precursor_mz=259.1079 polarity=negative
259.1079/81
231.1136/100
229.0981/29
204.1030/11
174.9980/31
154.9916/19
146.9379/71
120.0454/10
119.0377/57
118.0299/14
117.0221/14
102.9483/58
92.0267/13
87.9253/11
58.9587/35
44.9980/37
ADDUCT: [M-H]-
FORMULA: C14H16N2O3
SMILES: O=C1COc2ccc(C(=O)N3CCCCC3)cc2N1
INSTRUMENT: Orbitrap ID-X, MSn scans merged into one pseudo-MS2
COLLISION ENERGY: stepped or merged NCE 20/40/45/60
